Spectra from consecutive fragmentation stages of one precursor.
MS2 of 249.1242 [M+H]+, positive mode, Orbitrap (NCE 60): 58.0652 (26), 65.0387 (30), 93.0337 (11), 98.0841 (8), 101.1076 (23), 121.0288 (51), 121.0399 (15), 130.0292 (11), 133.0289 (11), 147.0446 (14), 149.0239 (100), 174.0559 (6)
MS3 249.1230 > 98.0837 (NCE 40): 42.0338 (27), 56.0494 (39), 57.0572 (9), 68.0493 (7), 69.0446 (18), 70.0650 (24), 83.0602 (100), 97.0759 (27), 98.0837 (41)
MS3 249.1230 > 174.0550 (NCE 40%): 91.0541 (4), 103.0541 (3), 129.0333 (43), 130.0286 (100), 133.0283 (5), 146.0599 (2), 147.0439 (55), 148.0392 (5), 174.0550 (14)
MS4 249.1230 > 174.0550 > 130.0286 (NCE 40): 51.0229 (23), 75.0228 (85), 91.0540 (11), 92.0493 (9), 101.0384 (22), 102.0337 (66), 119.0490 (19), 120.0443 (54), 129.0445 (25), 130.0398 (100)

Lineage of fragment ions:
C13H17N2O3+ -(C8H7O3)-> C5H10N2+
C13H17N2O3+ -(C3H9NO)-> C10H8NO2+ -(C2H4O)-> C8H4NO+
FORMULA	C13H16N2O3
SMILES	CN1CCN(C(=O)c2ccccc2C(=O)O)CC1
